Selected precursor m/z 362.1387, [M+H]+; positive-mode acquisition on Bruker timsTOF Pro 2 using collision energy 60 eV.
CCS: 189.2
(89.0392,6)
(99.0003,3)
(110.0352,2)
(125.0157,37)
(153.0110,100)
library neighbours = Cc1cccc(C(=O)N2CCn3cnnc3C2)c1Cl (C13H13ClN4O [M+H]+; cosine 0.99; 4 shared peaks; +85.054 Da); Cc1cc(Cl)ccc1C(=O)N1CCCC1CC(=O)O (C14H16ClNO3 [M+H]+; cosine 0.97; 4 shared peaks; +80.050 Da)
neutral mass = 361.1306
formula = C17H20ClN5O2
fragments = 153.0110 C8H6ClO+; 125.0157 C7H6Cl+; 89.0392 C7H5+
smiles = Cc1ccc(C(=O)N2CCC(n3cnc(C(N)=O)c3N)CC2)c(Cl)c1
